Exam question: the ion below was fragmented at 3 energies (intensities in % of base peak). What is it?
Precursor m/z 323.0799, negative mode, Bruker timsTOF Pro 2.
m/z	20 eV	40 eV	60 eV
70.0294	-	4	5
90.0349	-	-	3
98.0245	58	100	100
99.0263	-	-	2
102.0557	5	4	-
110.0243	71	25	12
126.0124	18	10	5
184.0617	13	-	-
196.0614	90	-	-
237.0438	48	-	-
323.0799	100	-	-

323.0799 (C15H16ClN2O4-) is most intense at low collision energy but is overtaken by 98.0245 (C4H4NO2-) at high collision energy.
{"adduct": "[M-H]-", "fragments": "237.0438 C11H10ClN2O2-, 196.0614 C9H10NO4-, 184.0617 C8H10NO4-, 126.0124 C6H5ClN-, 110.0243 C5H4NO2-, 98.0245 C4H4NO2-", "formula": "C15H17ClN2O4", "smiles": "CC(CNC(=O)C1CC(=O)N(c2ccccc2Cl)C1)C(=O)O"}
